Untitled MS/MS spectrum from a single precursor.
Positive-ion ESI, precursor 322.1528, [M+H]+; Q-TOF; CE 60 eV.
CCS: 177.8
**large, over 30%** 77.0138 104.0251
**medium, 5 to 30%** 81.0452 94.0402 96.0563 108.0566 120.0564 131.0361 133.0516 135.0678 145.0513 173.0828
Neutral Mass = 321.1450
Fragments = 173.0828 C9H9N4+, 145.0513 C7H5N4+, 131.0361 C6H3N4+, 120.0564 C6H6N3+, 108.0566 C5H6N3+, 104.0251 C5H2N3+, 81.0452 C4H5N2+, 77.0138 C4HN2+
Formula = C15H15N9
Smiles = n1c(C)nn2c(N3CCN(c4cnc(C#N)cn4)CC3)cncc12
Name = 5-(4-{2-methyl-[1,2,4]triazolo[1,5-a]pyrazin-5-yl}piperazin-1-yl)pyrazine-2-carbonitrile
